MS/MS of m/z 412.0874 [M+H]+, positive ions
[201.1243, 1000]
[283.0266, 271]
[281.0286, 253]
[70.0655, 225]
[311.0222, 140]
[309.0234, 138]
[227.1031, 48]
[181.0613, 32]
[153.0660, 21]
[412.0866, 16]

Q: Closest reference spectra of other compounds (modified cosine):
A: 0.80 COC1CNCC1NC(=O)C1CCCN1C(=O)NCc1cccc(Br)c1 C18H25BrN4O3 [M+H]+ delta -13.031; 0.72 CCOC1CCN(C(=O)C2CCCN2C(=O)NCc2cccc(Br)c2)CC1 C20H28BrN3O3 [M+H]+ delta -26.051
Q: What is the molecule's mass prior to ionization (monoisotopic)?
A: 411.0794
Q: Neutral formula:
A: C17H22BrN3O4
Q: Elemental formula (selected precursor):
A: C17H23BrN3O4+
Q: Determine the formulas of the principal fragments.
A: 309.0234 C13H14BrN2O2+; 281.0286 C12H14BrN2O+; 227.1031 C10H15N2O4+; 201.1243 C9H17N2O3+; 181.0613 C8H9N2O3+; 70.0655 C4H8N+
Q: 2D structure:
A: CCOC(=O)CNC(=O)C1CCCN1C(=O)NCc1cccc(Br)c1
Q: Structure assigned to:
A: ethyl 2-{[(2S)-1-{[(3-bromophenyl)methyl]carbamoyl}pyrrolidin-2-yl]formamido}acetate
Q: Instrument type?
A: Bruker timsTOF Pro 2
Q: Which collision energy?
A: 20 eV
Q: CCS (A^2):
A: 197.4
